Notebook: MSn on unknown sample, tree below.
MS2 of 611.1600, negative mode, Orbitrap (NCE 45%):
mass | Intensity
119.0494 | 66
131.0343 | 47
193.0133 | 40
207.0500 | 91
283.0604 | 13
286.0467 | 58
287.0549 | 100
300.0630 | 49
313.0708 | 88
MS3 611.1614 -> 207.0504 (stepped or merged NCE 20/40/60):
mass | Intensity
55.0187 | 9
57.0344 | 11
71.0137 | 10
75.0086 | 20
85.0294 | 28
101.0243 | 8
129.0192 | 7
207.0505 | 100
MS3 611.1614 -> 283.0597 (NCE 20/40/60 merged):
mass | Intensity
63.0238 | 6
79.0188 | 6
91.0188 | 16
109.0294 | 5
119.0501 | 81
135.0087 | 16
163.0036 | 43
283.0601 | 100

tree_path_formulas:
C27H31O16- -(C20H20O9)-> C7H11O7-
C27H31O16- -(C11H20O11)-> C16H11O5-
Adduct	[M-H]-
Formula	C27H32O16
Class	Carbohydrates and carbohydrate conjugates
Np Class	Shikimates and Phenylpropanoids > Flavonoids
Smiles	O=C1C(=C(O)C=Cc2ccc(O)cc2)C(O)=C(C2OC(CO)C(O)C(O)C2O)C(=O)C1(O)C1OC(CO)C(O)C(O)C1O
Name	Hydroxysafflor Yellow A
Main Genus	Carthamus
